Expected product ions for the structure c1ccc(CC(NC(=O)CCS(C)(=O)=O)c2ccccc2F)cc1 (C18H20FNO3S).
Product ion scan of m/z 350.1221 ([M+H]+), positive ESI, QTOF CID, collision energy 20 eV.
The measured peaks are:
199.0925:100 <C14H12F+>,
152.0383:24 <C4H10NO3S+>,
135.0112:14 <C4H7O3S+>,
179.0858:2 <C14H11+>
CCS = 178.1
